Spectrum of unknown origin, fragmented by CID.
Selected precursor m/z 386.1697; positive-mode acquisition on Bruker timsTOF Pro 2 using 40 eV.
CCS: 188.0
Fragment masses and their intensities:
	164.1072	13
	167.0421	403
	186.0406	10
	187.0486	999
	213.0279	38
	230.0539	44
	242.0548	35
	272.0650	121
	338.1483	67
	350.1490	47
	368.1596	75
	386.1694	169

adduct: [M+H]+
formula: C18H22F3N3O3
smiles: O=C(NC(CO)C(O)C1CCCCC1)c1c(C(F)(F)F)nc2ccccn12
